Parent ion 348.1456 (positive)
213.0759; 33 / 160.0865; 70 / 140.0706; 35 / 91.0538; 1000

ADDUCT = [M+H]+
FORMULA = C19H17N5O2
DIAGNOSTIC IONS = 91.0538 = benzyl/tropylium
SMILES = Cc1cccc2c1ncn1c(=O)n(CC(=O)NCc3ccccc3)nc21
INSTRUMENT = Orbitrap ID-X
COLLISION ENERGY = NCE 30
